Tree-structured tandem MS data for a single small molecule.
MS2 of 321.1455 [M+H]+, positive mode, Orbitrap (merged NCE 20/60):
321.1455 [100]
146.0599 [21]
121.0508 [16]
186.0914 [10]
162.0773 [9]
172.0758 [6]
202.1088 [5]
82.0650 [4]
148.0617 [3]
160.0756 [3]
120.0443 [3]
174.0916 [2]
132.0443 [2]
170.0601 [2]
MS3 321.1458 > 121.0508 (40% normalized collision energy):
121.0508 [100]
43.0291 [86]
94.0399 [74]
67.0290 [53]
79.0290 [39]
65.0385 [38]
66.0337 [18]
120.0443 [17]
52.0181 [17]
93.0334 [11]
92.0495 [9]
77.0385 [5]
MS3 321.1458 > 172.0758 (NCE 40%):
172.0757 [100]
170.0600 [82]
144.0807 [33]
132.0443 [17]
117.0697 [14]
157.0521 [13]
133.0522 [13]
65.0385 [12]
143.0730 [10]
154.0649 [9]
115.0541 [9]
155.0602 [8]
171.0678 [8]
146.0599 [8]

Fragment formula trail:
C17H17N6O+ -(C12H12N2O)-> C5H5N4+
C17H17N6O+ -(C6H7N5)-> C11H10NO+
formula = C17H16N6O
smiles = c1ccc2oc(C3CCCN(c4ccc5nncn5n4)C3)nc2c1
